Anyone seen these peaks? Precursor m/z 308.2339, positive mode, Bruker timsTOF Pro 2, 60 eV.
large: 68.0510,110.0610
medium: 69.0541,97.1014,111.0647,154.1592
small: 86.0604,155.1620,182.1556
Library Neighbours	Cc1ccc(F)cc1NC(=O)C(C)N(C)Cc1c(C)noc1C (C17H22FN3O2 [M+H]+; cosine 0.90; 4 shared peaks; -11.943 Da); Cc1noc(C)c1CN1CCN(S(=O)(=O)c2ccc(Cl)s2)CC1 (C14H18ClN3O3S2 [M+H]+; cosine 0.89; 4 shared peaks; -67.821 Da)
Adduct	[M+H]+
Neutral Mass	307.2260
Formula	C17H29N3O2
Precursor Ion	C17H30N3O2+
Fragments	182.1556 C11H20NO+; 154.1592 C10H20N+; 110.0610 C6H8NO+; 97.1014 C7H13+; 86.0604 C4H8NO+; 68.0510 C4H6N+
Groups	amide, secondary amine
Smiles	C1CCCCC1CNC(=O)C(C)(C)NCc1c(C)noc1C
